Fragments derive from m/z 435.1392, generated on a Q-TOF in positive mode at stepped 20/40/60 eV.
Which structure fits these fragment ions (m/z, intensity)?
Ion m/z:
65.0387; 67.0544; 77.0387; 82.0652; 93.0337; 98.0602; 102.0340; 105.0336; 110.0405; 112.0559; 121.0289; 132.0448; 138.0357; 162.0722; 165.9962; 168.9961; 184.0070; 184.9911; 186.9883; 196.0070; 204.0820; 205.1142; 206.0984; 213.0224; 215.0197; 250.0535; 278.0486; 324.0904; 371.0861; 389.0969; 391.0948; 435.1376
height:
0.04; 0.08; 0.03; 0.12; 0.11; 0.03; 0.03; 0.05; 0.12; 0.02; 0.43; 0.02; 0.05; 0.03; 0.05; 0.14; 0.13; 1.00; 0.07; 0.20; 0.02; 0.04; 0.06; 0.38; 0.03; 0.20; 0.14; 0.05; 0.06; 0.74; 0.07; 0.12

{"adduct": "[M+H]+", "formula": "C21H23FN2O5S", "smiles": "O=C(Nc1ccc(F)cc1)C1CCN(S(=O)(=O)c2ccccc2C(=O)OCC)CC1", "name": "ethyl 2-({4-[(4-fluorophenyl)carbamoyl]piperidin-1-yl}sulfonyl)benzoate"}
